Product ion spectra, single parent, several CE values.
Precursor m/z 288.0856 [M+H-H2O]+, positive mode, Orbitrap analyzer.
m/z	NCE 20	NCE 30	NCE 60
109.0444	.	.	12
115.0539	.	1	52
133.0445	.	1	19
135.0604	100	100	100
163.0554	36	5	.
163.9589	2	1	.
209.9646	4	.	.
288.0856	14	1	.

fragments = 163.0554 C10H8FO+; 135.0604 C9H8F+; 133.0445 C9H6F+; 115.0539 C9H7+; 109.0444 C7H6F+
formula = C16H16FNO2S
smiles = O=C(NCC(O)c1cccs1)C1(c2ccc(F)cc2)CC1
